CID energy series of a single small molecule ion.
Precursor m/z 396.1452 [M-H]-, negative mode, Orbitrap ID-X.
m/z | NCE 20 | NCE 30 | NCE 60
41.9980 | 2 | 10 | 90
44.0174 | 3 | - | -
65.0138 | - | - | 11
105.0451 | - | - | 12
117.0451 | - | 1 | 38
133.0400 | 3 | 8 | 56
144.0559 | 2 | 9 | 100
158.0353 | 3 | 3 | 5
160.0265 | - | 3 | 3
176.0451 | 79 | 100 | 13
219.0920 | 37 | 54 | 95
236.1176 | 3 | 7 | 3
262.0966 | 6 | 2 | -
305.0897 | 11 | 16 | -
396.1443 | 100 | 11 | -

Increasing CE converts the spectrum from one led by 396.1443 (C23H18N5O2-) to one led by 144.0559 (C8H6N3-).
- Major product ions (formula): 305.0897 C16H11N5O2-, 219.0920 C15H11N2-, 176.0451 C8H6N3O2-, 144.0559 C8H6N3-, 133.0400 C7H5N2O-, 117.0451 C7H5N2-, 105.0451 C6H5N2-, 65.0138 C3HN2-
- Molecular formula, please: C23H19N5O2
- Write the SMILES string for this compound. O=C(NC(Cc1ccccc1)c1nc2ccccc2[nH]1)c1cc(-c2ccco2)[nH]n1
